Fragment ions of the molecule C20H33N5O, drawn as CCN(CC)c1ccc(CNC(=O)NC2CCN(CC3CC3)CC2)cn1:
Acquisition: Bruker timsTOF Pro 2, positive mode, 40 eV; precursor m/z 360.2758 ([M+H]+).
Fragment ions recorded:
163.1239=100 C10H15N2+
151.1238=10 C9H15N2+
206.1295=6 C11H16N3O+
181.1343=5 C10H17N2O+
135.0926=4 C8H11N2+
138.1283=4 C9H16N+
148.1001=3 C9H12N2+
94.0655=3 C6H8N+
CCS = 195.2
